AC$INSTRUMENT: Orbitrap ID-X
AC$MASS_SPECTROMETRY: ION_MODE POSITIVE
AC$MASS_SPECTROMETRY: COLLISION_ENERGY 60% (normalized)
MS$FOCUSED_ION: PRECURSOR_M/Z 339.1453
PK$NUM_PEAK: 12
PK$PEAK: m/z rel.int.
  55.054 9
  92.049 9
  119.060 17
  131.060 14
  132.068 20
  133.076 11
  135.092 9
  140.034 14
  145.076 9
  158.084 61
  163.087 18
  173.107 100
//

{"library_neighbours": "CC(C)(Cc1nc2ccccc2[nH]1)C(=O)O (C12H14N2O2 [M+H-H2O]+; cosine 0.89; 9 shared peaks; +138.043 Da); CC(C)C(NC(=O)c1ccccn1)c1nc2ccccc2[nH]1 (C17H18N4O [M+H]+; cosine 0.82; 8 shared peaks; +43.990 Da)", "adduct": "[M+H]+", "candidate_formulas": "C17H26Cl2F2 (+0.2 ppm), C18H18N4O3 (+0.4 ppm), C10H19F5N4O3 (+0.9 ppm), C16H20F2N4S (+1.0 ppm), C13H27ClN4S2 (+4.3 ppm); 28 CHNOPSFCl formulas within 5 ppm", "formula": "C18H18N4O3", "precursor_ion": "C18H19N4O3+", "fragments": "173.107 C11H13N2+, 158.084 C10H10N2+, 132.068 C8H8N2+", "rdbe": "12", "smiles": "CC(C)C(NC(=O)c1ccc(C(=O)O)cn1)c1nc2ccccc2[nH]1"}
